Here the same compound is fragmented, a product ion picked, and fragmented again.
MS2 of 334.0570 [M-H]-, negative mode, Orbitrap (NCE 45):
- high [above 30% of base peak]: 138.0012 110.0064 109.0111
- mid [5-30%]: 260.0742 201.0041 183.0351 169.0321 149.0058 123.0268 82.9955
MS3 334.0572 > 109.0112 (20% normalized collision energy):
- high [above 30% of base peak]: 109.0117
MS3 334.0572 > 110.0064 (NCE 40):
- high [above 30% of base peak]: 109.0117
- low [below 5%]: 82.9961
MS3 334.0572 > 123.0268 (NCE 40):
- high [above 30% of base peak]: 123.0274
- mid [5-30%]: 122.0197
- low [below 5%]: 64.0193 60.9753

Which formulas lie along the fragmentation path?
C16H16NO3S2- -(C10H11NO3S)-> C6H5S-
C16H16NO3S2- -(C11H12O3S)-> C5H4NS-
C16H16NO3S2- -(C9H9NO3S)-> C7H7S-
FORMULA: C16H17NO3S2
SMILES: CCOC(=O)c1sc(NC(=O)CSc2ccccc2)cc1C
